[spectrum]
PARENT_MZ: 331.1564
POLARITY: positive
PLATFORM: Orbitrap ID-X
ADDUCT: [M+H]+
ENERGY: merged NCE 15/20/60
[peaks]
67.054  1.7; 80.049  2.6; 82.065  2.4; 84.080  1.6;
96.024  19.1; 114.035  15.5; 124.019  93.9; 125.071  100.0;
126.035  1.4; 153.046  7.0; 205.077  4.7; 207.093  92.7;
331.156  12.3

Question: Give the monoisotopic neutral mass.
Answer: 330.1492
Question: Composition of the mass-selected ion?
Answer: C17H20FN4O2+
Question: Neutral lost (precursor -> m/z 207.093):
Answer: C6H8N2O
Question: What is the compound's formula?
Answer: C17H19FN4O2
Question: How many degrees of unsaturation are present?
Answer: 10
Question: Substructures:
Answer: amide, pyridine, piperidine, pyrimidine, aryl fluoride
Question: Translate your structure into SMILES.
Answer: CCc1cnc(OC2CCN(C(=O)c3cncc(F)c3)CC2)nc1
